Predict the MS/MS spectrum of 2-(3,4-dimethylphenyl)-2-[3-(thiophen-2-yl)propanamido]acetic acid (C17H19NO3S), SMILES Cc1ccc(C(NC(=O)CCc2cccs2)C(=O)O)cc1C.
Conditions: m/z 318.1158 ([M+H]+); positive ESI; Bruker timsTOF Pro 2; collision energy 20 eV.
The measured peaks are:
ProductMz, rel_int, ion
97.0107, 8, C5H5S+
107.0860, 3, C8H11+
134.0966, 44, C9H12N+
135.0807, 6, C9H11O+
163.0758, 100, C10H11O2+
180.1025, 12, C10H14NO2+
272.1108, 18, C16H18NOS+
Collision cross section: 173.4
